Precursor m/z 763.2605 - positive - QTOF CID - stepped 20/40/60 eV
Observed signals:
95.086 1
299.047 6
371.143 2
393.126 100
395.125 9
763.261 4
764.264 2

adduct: [2M+Na]+
neutral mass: 370.1351
formula: C20H22N2O3S
groups: amide, aniline nitrogen, sulfonamide, benzene ring
smiles: C1(C(C2CC2)N(C)C(=O)CN2c3cccc4cccc(c34)S2(=O)=O)CC1
